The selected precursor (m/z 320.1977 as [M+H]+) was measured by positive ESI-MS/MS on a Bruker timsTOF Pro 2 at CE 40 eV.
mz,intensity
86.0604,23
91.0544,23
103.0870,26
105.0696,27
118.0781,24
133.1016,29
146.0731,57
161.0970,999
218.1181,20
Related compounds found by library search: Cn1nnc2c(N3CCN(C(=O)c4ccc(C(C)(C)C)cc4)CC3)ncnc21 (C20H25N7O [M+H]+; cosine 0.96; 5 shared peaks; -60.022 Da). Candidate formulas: C17H25N3O3 (+2.6 ppm), C16H30ClNO3 (-3.1 ppm), C10H22FN9O2 (+7.4 ppm); 17 CHNOPSFCl formulas within 10 ppm. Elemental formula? C17H25N3O3. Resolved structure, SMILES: CC(CC(N)=O)NC(=O)CNC(=O)c1ccc(C(C)(C)C)cc1.
